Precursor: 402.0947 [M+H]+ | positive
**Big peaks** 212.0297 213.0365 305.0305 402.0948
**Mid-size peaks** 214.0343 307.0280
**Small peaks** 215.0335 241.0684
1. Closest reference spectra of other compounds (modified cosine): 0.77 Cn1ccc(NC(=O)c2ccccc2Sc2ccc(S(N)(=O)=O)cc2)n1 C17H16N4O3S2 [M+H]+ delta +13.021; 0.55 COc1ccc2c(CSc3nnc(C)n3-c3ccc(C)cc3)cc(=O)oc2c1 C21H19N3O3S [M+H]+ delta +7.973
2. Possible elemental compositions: C12H24F4NO3PS2 (+0.7 ppm), C19H19N3O3S2 (+1.6 ppm), C21H18Cl2FN3 (+3.1 ppm), C16H24Cl2F2NO2P (-3.9 ppm), C15H19N3O8S (-4.6 ppm); 184 CHNOPSFCl formulas within 10 ppm
3. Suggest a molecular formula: C19H19N3O3S2
4. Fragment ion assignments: 305.0305 C15H13O3S2+
5. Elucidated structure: CCS(=O)(=O)c1ccc(Sc2ccccc2C(=O)Nc2cnn(C)c2)cc1
6. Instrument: Bruker timsTOF Pro 2
7. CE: 20 eV
8. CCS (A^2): 181.6
